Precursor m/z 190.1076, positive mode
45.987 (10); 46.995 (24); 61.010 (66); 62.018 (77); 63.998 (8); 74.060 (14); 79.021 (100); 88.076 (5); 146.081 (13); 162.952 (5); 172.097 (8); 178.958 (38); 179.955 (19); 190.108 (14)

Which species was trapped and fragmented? [M+H-H2O]+
Which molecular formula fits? C8H17NO5
Top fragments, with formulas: 172.097 C8H14NO3+; 146.081 C6H12NO3+; 88.076 C4H10NO+; 74.060 C3H8NO+
Rings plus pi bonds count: 1
Structure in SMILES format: OCCN1CC(O)C(O)C(O)C1CO
Best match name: Miglitol
Instrument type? Orbitrap ID-X
Energy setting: 30% (normalized)
